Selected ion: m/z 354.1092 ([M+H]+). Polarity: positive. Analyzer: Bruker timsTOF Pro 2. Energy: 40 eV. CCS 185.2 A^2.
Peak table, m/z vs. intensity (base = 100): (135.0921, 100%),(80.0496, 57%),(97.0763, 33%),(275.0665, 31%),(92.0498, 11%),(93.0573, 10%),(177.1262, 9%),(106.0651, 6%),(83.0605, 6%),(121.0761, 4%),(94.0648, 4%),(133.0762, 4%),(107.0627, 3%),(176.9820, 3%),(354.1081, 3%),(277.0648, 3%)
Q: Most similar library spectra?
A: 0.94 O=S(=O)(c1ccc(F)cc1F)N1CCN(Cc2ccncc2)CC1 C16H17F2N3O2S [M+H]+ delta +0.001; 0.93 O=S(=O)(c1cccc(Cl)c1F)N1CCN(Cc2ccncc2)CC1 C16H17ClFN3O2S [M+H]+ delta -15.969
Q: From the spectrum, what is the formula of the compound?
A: C16H17F2N3O2S
Q: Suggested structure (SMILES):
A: O=S(=O)(c1ccc(F)c(F)c1)N1CCN(Cc2ccncc2)CC1
